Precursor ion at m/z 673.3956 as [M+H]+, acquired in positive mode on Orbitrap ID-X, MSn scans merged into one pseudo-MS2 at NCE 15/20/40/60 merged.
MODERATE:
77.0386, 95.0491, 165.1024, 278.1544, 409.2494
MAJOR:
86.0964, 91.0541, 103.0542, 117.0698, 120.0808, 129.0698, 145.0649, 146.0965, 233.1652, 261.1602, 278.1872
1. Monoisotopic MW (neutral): 672.3887
2. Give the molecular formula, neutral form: C39H52N4O6
3. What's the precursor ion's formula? C39H53N4O6+
4. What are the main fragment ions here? 120.0808 C8H10N+, 117.0698 C9H9+, 86.0964 C5H12N+
5. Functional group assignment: amide; alcohol; carbamate; benzene ring
6. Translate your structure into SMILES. CC(C)CC(NC(=O)C(Cc1ccccc1)CC(O)C(Cc1ccccc1)NC(=O)OC(C)(C)C)C(=O)NC(Cc1ccccc1)C(N)=O
